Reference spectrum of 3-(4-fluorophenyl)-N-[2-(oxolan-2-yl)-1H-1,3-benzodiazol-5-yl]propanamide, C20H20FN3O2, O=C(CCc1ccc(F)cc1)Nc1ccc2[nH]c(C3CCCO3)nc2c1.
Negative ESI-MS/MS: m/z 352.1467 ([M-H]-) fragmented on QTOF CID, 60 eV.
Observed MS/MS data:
m/e | 131.049 | 144.056 | 145.065 | 157.064 | 160.052 | 170.072 | 171.081 | 172.093 | 182.072 | 183.081 | 198.066 | 201.091
Intensity | 9 | 9 | 49 | 33 | 10 | 9 | 100 | 6 | 7 | 7 | 6 | 59
label | C9H7O- | C8H6N3- | - | - | C8H6N3O- | C10H8N3- | - | - | C11H8N3- | - | C11H8N3O- | -
